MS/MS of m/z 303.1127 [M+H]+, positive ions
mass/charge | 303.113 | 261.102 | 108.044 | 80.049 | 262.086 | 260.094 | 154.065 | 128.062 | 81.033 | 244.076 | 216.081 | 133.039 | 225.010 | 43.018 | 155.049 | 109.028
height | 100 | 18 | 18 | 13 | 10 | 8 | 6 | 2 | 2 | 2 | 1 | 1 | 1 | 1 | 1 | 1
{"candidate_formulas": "C19H14N2O2 (-0.3 ppm), C13H20Cl2N4 (-3.6 ppm), C14H14F4N2O (+4.0 ppm); 26 CHNOPSFCl formulas within 5 ppm", "formula": "C19H14N2O2", "neutral_losses": "C2H2O (ketene) to 261.102", "smiles": "CC(=O)Nc1ccc2oc(-c3cccc4ccccc34)nc2c1", "instrument": "Orbitrap ID-X", "collision_energy": "merged NCE 20/60"}
